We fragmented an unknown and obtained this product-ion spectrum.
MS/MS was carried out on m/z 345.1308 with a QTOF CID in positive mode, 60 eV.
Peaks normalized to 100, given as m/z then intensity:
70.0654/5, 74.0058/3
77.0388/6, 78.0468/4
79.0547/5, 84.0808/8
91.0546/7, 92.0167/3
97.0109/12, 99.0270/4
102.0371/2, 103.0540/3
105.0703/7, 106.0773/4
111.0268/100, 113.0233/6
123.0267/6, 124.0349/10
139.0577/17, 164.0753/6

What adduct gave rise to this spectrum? [M+H]+
Anyone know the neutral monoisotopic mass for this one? 344.1228
Main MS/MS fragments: 139.0577 C8H11S+; 124.0349 C7H8S+; 111.0268 C6H7S+; 97.0109 C5H5S+; 84.0808 C5H10N+
Can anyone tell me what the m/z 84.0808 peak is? C5H10N+
How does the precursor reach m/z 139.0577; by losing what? C7H14N2O3S
Which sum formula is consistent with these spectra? C15H24N2O3S2
Which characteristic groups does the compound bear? urea, thiophene
Propose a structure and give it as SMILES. Cc1ccc(CC(C)NC(=O)N2CCS(=O)(=O)C(C)C2C)s1
Give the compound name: 2,3-dimethyl-N-[1-(5-methylthiophen-2-yl)propan-2-yl]-1,1-dioxo-1lambda6-thiomorpholine-4-carboxamide
